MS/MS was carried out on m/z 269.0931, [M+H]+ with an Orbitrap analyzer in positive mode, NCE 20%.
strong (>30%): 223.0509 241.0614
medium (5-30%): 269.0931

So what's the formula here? C15H12N2O3. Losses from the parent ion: C2H4 (ethylene) to 241.0614; C2H6O (ethanol) to 223.0509. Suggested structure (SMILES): CCOC(=O)c1c[nH]c2c(ccc3cccnc32)c1=O.
